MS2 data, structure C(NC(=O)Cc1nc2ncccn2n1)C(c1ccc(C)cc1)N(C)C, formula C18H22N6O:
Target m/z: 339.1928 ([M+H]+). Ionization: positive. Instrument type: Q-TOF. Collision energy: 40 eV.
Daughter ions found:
over 30%: 117.070 / 133.051 / 134.097 / 161.046 | 5 to 30%: 106.040 / 115.054 / 181.076 / 276.125 | up to 5%: 79.029 / 91.055 / 119.073 / 160.062
CCS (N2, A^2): 179.4
